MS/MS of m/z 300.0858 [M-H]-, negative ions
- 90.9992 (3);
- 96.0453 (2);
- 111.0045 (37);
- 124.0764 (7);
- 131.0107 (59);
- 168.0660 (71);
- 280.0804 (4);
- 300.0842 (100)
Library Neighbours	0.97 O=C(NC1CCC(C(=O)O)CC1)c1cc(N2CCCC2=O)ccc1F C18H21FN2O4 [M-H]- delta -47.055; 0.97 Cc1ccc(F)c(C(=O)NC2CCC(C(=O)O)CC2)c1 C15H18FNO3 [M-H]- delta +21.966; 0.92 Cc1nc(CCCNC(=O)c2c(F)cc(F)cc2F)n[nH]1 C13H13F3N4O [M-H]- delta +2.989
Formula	C14H14F3NO3
Smiles	O=C(NC1CCC(C(=O)O)CC1)c1ccc(F)c(F)c1F
Instrument	Bruker timsTOF Pro 2
Collision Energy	stepped 20/40/60 eV
Ccs	171.4
